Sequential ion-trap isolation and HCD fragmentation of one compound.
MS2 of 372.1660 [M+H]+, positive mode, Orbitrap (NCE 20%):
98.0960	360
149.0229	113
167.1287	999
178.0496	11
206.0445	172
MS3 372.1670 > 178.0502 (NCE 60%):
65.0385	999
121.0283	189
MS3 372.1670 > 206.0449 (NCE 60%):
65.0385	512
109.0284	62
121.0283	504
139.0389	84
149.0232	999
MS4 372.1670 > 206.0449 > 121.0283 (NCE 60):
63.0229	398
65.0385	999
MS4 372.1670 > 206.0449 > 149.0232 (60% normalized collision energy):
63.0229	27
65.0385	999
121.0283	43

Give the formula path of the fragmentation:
C18H22N5O4+ -(C9H14N4O)-> C9H8NO3+
C18H22N5O4+ -(C8H14N4)-> C10H8NO4+ -(C3H3NO2)-> C7H5O2+
C18H22N5O4+ -(C8H14N4)-> C10H8NO4+ -(C2H3NO)-> C8H5O3+
Formula: C18H21N5O4
Smiles: O=C(NCC(=O)N1CCC(Cn2ccnn2)CC1)c1ccc2c(c1)OCO2
